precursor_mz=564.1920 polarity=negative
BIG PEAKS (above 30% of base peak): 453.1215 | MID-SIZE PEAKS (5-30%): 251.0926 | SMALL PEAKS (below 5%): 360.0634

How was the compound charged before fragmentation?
[M-H]-
Based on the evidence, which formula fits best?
C31H28ClN7O2
Main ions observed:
453.1215 C25H18ClN6O-
What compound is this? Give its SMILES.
CN(C)CC=CC(=O)Nc1cccc(C(=O)Nc2cccc(Nc3ncc(Cl)c(-c4c[nH]c5ccccc45)n3)c2)c1
Name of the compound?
THZ2
Instrument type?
Orbitrap ID-X
Collision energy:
NCE 45
